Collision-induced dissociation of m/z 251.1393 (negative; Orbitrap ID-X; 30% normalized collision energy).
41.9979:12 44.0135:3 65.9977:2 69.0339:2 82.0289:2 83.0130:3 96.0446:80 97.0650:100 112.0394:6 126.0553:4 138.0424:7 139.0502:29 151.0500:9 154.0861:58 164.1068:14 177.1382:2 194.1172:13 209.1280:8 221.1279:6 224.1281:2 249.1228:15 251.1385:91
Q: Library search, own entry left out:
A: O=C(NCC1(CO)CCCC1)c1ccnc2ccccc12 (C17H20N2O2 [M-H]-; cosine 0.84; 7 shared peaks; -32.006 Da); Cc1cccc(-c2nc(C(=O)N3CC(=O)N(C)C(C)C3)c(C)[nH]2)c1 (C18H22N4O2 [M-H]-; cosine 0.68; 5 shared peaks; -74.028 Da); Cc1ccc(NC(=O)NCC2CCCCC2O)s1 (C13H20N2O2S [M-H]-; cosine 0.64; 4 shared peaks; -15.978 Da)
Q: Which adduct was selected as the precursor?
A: [M-H]-
Q: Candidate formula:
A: C13H20N2O3
Q: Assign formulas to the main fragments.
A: 154.0861 C8H12NO2-, 97.0650 C6H9O-, 96.0446 C5H6NO-
Q: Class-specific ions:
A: 41.9979 = cyanate
Q: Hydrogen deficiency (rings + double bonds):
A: 5
Q: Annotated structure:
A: C1CCCC1(CO)CNC(=O)c1c(C)noc1C
